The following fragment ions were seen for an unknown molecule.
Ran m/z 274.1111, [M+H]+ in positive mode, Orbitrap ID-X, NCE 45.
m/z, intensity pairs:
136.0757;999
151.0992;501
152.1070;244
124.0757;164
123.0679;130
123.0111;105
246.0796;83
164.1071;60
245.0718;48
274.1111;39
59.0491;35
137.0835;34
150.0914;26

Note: [M+H]+ assumed; M = 274.1111 - 1.0073 = 273.1038 Da.
Accurate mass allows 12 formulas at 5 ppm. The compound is C12H19NO4S (+1.3 ppm, 4 rings plus double bonds).
So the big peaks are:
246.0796 C10H16NO4S+, loss of ethylene (C2H4)
152.1070 C9H14NO+, loss of C3H6O3S
151.0992 C9H13NO+, loss of C3H7O3S
136.0757 C8H10NO+, loss of C4H10O3S
124.0757 C7H10NO+, loss of C5H10O3S
123.0679 C7H9NO+, loss of C5H11O3S
123.0111 C3H7O3S+, loss of C9H13NO
Substructure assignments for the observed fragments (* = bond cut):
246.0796 *N(CCCS(=O)(=O)O)c1cccc(OC)c1
152.1070 *N(CC)c1cccc(OC)c1
151.0992 *N(CC)c1cccc(OC)c1
124.0757 *N(*)c1cccc(OC)c1
Record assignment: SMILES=CCN(CCCS(=O)(=O)O)c1cccc(OC)c1; formula=C12H19NO4S
